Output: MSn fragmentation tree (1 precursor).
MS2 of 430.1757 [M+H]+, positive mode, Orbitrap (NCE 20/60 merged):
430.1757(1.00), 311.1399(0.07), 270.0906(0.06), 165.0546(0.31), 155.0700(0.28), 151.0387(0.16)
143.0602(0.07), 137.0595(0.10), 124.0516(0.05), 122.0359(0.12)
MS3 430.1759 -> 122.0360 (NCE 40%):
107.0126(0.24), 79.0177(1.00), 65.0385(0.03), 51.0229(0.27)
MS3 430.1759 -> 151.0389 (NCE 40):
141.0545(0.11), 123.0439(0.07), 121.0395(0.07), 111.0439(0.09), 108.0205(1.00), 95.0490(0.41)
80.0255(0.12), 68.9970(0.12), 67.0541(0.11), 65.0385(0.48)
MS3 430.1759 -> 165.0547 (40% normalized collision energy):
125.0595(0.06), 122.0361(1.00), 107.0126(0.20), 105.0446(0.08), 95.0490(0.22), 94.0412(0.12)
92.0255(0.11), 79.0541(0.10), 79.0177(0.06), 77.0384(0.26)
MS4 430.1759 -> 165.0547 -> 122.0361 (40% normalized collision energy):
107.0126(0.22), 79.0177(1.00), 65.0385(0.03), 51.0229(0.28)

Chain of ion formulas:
C25H24N3O4+ -(C18H18N3O2)-> C7H6O2+
C25H24N3O4+ -(C17H17N3O)-> C8H7O3+
C25H24N3O4+ -(C16H15N3O)-> C9H9O3+ -(C2H3O)-> C7H6O2+
Q: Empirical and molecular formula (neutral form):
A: C25H23N3O4
Q: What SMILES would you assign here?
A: COc1cc(OC)cc(C(=O)Nc2ccc(-n3c(C)nc4ccccc4c3=O)cc2C)c1
